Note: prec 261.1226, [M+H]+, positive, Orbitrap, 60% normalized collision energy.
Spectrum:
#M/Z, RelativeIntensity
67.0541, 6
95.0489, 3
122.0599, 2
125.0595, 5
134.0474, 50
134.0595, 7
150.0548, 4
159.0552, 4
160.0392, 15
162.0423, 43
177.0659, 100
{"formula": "C14H16N2O3", "fragments": "177.0659 C9H9N2O2+; 162.0423 C8H6N2O2+; 160.0392 C9H6NO2+; 134.0474 C7H6N2O+; 67.0541 C5H7+", "smiles": "COc1ccc2c(=O)n(CC3(O)CCC3)cnc2c1"}
